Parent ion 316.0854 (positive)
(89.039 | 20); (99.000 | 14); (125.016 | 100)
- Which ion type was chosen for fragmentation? [M+H]+
- Neutral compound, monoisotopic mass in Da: 315.0775
- Candidate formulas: C16H14ClN3O2 (+2.1 ppm), C9H16F3N5S2 (-5.7 ppm), C10H14F4N3O2P (+6.8 ppm), C11H16F3NO4S (+9.2 ppm), C17H17NOS2 (+9.4 ppm); 56 CHNOPSFCl formulas within 10 ppm
- So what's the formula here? C16H14ClN3O2
- Name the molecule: 1-[(4-chlorophenyl)methyl]-3,6-dimethyl-1H-pyrazolo[3,4-b]pyridine-4-carboxylic acid
- Proposed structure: C(c1ccc(Cl)cc1)n1nc(C)c2c(C(=O)O)cc(C)nc21
- MS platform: Bruker timsTOF Pro 2
- Collision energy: 60 eV
- CCS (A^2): 169.4
